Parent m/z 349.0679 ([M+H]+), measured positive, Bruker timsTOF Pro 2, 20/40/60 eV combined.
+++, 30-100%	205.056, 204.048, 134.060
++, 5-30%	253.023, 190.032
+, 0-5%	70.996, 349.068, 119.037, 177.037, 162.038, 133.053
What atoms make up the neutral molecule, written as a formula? C16H16N2O3S2
Structural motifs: methoxy; benzene ring; thiazole
Propose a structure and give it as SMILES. COc1ccc(-c2nc(CS(=O)Cc3cc(C)no3)cs2)cc1
